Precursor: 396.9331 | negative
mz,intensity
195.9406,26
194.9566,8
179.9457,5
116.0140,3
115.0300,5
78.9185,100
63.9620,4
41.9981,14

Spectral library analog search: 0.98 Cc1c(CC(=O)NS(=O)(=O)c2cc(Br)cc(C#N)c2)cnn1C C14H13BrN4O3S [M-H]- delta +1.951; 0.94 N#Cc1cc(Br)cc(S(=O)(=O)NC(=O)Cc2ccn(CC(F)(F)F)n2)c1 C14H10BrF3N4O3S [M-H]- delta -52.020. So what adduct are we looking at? [M-H]-. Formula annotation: C14H11BrN2O3S2. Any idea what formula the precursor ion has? C14H10BrN2O3S2-. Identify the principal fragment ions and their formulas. 179.9457 C7H3BrN-, 78.9185 Br-, 41.9981 CNO-. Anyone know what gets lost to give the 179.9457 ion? C7H7NO3S2. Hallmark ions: 78.9185 = bromide; 41.9981 = cyanate. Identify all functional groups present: amide; nitrile; sulfonamide; benzene ring; thiophene; aryl bromide. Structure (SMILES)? Cc1sccc1CC(=O)NS(=O)(=O)c1cc(Br)cc(C#N)c1. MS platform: Orbitrap ID-X. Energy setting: 60% (normalized).
